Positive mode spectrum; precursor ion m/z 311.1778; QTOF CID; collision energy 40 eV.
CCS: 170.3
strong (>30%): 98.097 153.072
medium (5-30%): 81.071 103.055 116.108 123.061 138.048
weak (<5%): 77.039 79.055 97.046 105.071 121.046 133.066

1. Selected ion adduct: [M+H]+
2. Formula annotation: C16H23FN2O3
3. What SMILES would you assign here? COc1cccc(F)c1C(C)NC(=O)NC1CCCCC1O
